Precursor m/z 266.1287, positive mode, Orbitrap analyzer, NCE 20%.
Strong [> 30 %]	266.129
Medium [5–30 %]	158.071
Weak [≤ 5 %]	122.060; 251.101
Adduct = [M+H]+
Neutral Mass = 265.1215
Formula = C16H15N3O
Groups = methoxy, aniline nitrogen, benzene ring, pyrazole
Smiles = COc1ccc(Nc2ccn(-c3ccccc3)n2)cc1
